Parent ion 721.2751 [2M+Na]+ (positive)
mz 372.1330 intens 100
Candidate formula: C20H19N3O3. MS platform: Bruker timsTOF Pro 2. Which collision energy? 40 eV. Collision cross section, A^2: 252.1.
